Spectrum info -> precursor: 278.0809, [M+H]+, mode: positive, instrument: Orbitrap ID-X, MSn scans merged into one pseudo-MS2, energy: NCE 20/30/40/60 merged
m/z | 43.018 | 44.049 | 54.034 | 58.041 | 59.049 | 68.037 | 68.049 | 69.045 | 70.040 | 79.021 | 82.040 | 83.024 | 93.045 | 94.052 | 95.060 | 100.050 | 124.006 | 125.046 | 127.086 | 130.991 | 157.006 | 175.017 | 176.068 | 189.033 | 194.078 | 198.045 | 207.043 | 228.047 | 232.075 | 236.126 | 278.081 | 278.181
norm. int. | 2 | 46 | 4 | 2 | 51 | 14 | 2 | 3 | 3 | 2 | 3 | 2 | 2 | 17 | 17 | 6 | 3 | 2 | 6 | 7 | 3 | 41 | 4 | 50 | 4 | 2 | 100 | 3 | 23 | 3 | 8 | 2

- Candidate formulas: C5H11F4N7S (+1.2 ppm), C9H15N3O5S (+1.4 ppm), C8H17ClFNO6 (+2.8 ppm); 20 CHNOPSFCl formulas within 5 ppm
- Which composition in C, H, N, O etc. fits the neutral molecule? C9H15N3O5S
- Structure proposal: COCCn1cc(S(=O)(=O)N(C)CC(=O)O)cn1
